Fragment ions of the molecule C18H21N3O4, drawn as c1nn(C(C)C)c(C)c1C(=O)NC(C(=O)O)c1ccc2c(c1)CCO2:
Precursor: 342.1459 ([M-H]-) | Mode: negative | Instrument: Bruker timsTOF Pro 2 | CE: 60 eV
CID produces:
80.0376:5%
81.0458:100%
107.0605:15%
108.0326:2%
119.0512:2%
123.0928:26%
144.0464:5%
Collision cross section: 196.5
